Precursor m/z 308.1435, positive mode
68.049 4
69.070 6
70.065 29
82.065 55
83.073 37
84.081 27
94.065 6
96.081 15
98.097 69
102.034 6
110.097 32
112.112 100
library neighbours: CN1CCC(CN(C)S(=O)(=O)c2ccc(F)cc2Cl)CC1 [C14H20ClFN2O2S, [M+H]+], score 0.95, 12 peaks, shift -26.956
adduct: [M+H]+
neutral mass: 307.1354
formula: C15H21N3O2S
groups: tertiary amine, nitrile, sulfonamide, benzene ring, piperidine
smiles: CN1CCC(CN(C)S(=O)(=O)c2cccc(C#N)c2)CC1
instrument: Bruker timsTOF Pro 2
collision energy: 60 eV
ccs: 173.4
